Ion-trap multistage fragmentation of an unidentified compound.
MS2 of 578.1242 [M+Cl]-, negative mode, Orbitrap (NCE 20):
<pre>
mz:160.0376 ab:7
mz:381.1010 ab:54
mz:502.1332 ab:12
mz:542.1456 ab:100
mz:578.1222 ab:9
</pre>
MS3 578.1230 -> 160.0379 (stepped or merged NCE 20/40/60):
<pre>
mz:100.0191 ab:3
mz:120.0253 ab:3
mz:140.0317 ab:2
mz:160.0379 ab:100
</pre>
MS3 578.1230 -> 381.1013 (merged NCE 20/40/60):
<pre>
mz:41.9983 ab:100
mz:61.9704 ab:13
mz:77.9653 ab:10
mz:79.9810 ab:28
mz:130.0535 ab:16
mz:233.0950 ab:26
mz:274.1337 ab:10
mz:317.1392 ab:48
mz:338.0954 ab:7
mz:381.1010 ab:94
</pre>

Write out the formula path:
C26H24ClF3N5O3S- -(C19H19ClN4O3S)-> C7H5F3N-
Which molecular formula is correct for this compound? C26H24F3N5O3S. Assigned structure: NS(=O)(=O)c1ccc(-n2nc(CCCNC(=O)Nc3ccc(C(F)(F)F)cc3)cc2-c2ccccc2)cc1. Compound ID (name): PTUPB.
